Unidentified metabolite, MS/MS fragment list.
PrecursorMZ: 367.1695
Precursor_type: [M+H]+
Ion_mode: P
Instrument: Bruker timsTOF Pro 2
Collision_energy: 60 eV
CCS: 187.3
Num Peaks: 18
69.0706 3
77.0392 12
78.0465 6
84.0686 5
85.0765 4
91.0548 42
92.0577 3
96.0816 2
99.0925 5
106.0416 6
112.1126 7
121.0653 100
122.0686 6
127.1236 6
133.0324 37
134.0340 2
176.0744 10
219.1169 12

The [M+H]+ assignment implies a neutral mass of 367.1695 - 1.0073 = 366.1622 Da.
Accurate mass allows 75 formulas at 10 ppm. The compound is C18H26N2O4S (+2.4 ppm, 7 rings plus double bonds).
Observed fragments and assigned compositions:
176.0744 C7H14NO2S+, loss of C11H13NO2
133.0324 C5H9O2S+, loss of C13H18N2O2
127.1236 C7H15N2+, loss of C11H12O4S
121.0653 C8H9O+, loss of C10H18N2O3S
112.1126 C7H14N+, loss of C11H13NO4S
106.0416 C7H6O+, loss of C11H21N2O3S
91.0548 C7H7+, loss of C11H20N2O4S; benzyl/tropylium
78.0465 C6H6+, loss of C12H21N2O4S
77.0392 C6H5+, loss of C12H22N2O4S; phenyl
The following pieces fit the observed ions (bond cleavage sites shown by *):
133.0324 *CC1CCS(=O)(=O)C1
121.0653 *Cc1cccc(OC)c1
106.0416 *c1cccc(OC)c1
91.0548 *Cc1cccc(*)c1
Which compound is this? 3-({4-[2-(3-methoxyphenyl)acetyl]piperazin-1-yl}methyl)-1lambda6-thiolane-1,1-dione, C18H26N2O4S, SMILES COc1cccc(CC(=O)N2CCN(CC3CCS(=O)(=O)C3)CC2)c1.
